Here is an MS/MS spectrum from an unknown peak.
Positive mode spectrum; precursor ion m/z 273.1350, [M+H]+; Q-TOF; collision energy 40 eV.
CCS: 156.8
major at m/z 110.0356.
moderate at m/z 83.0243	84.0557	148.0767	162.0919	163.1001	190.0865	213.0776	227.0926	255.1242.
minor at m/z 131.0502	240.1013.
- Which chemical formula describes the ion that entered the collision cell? C14H17N4O2+
- Which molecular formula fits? C14H16N4O2
- Deduced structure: CC1CCN(C(=O)c2ncn(C)n2)c2c(O)cccc21
